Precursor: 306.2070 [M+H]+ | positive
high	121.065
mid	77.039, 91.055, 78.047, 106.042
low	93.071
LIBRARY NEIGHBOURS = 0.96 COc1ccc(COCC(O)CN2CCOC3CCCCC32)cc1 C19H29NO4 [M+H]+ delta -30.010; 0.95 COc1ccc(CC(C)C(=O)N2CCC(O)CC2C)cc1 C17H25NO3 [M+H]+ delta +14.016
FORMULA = C18H27NO3
FRAGMENTS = 121.065 C8H9O+, 106.042 C7H6O+, 91.055 C7H7+, 78.047 C6H6+, 77.039 C6H5+
SMILES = C(C)OC1CC(O)C12CCN(Cc1ccc(OC)cc1)CC2
INSTRUMENT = Bruker timsTOF Pro 2
COLLISION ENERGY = 60 eV
CCS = 175.0
